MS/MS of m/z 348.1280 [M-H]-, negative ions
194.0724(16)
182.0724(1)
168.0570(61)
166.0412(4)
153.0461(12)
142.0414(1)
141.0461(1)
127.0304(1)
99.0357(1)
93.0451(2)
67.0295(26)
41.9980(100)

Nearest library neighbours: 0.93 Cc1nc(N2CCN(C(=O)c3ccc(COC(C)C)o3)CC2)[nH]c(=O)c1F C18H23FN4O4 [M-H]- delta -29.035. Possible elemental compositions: C16H17F2N5O2 (+0.7 ppm), C12H22F3NO7 (+1.3 ppm), C9H24ClN5O7 (-3.3 ppm), C13H24ClN5O2S (+3.9 ppm), C14H22F2N3O3P (-4.0 ppm); 29 CHNOPSFCl formulas within 5 ppm. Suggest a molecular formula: C16H17F2N5O2. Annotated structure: Cc1cc(C(=O)N2CCN(c3nc(C)c(F)c(=O)[nH]3)CC2)ncc1F. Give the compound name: 5-fluoro-2-[4-(5-fluoro-4-methylpyridine-2-carbonyl)piperazin-1-yl]-6-methyl-3,4-dihydropyrimidin-4-one. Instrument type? Orbitrap ID-X. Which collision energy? 60% (normalized).
